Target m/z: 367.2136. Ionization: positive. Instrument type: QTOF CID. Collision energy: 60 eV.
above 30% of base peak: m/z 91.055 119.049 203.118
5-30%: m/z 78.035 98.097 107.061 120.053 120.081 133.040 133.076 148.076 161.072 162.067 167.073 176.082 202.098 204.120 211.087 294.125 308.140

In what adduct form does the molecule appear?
[M+H]+
Elemental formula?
C21H26N4O2
Parent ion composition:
C21H27N4O2+
SMILES:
c1cc(CNC(=O)c2ccc(N3CCC(C)CC3)nc2)cc(C(=O)NC)c1
Proposed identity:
N-{[3-(methylcarbamoyl)phenyl]methyl}-6-(4-methylpiperidin-1-yl)pyridine-3-carboxamide
